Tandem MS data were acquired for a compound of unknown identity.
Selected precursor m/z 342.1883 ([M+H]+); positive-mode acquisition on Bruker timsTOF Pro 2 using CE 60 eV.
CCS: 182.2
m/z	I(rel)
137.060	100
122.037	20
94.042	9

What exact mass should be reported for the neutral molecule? 341.1803
Calculated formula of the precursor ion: C18H26F2NO3+
Key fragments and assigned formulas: 137.060 C8H9O2+; 122.037 C7H6O2+; 94.042 C6H6O+
What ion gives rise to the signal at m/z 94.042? C6H6O+
Mass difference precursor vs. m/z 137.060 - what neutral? C10H17F2NO
Predicted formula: C18H25F2NO3
How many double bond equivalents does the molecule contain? 6
Substructures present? methoxy, tertiary amine, benzene ring, morpholine
SMILES: COc1cc(CN2CCOC3(CCCCC3)C2)ccc1OC(F)F
